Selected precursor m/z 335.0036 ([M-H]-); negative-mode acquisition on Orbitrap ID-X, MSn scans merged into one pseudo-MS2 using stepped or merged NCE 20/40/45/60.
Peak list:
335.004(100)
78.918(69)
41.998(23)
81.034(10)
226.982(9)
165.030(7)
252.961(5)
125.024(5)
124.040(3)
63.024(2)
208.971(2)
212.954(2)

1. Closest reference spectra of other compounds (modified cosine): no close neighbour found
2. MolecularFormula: C14H13BrN2O3
3. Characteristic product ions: 78.918 = bromide, 41.998 = cyanate
4. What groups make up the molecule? amide; benzene ring; furan; aryl bromide
5. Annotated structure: Cc1ccc(C(=O)NNC(=O)c2ccoc2C)cc1Br
